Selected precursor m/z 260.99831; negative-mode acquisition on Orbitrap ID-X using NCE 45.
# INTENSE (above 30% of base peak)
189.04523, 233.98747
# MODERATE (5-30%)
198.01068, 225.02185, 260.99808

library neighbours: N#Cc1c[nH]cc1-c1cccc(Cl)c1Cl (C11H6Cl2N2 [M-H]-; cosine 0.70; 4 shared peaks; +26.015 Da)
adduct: [M-H]-
neutral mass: 262.0065
formula: C13H8Cl2N2
fragments: 233.98747 C12H6Cl2N-; 225.02185 C13H6ClN2-; 198.01068 C12H5ClN-; 189.04523 C13H5N2-
smiles: N#CC(=Cc1ccc[nH]1)c1ccc(Cl)c(Cl)c1
name: ANI-7
